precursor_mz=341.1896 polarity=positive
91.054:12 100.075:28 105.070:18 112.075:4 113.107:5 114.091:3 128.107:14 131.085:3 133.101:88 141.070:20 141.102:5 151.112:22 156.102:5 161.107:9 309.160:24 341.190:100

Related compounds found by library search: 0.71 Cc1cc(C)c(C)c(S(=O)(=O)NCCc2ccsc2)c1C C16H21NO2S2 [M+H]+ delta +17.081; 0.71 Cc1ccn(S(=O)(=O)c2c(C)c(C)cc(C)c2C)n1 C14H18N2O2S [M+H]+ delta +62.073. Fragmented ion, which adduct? [M+H]+. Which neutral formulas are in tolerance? C17H28N2O3S (+0.8 ppm), C15H30F2N2S2 (+1.4 ppm), C15H33O4PS (-4.1 ppm), C13H27F2N4O2P (-4.8 ppm); 21 CHNOPSFCl formulas within 5 ppm. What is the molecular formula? C17H28N2O3S. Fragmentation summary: 141.102 C7H13N2O+, 133.101 C10H13+, 128.107 C7H14NO+, 113.107 C6H13N2+, 100.075 C5H10NO+. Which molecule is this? 2,3,5,6-tetramethyl-N-(3-morpholin-4-ylpropyl)benzenesulfonamide. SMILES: Cc1cc(C)c(C)c(S(=O)(=O)NCCCN2CCOCC2)c1C. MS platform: Orbitrap ID-X. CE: merged NCE 20/45/60.
